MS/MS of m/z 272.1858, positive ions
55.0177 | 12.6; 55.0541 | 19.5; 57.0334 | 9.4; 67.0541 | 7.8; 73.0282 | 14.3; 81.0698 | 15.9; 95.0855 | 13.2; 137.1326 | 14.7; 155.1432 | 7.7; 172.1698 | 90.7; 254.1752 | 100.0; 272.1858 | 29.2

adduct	[M+H]+
formula	C14H25NO4
fragments	254.1752 C14H24NO3+; 172.1698 C10H22NO+; 137.1326 C10H17+; 95.0855 C7H11+; 81.0698 C6H9+; 73.0282 C3H5O2+; 55.0541 C4H7+; 55.0177 C3H3O+
class	Fatty amides
groups	carboxylic acid; amide; ketone
name	4-oxo-4-(3-oxodecan-2-ylamino)butanoic acid
smiles	CCCCCCCC(=O)C(C)NC(=O)CCC(=O)O
instrument	Orbitrap ID-X
collision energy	stepped or merged NCE 15/20/60
